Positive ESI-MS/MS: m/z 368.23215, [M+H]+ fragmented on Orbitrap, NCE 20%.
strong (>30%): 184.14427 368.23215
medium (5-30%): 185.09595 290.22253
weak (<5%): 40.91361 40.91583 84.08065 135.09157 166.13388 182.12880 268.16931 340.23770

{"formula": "C22H29N3O2", "smiles": "O=C(C1CC12CCCc1ccccc12)N1CCCC(N2CCNCC2=O)C1"}
